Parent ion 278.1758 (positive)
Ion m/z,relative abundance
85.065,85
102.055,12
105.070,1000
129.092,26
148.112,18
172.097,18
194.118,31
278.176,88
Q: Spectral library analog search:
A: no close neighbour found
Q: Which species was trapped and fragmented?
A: [M+H]+
Q: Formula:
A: C16H23NO3
Q: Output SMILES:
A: Cc1ccccc1CNC(=O)C(C)OCC1CCCO1
Q: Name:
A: N-[(2-methylphenyl)methyl]-2-[(oxolan-2-yl)methoxy]propanamide
Q: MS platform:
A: Bruker timsTOF Pro 2
Q: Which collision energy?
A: 20 eV
Q: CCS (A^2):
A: 168.1
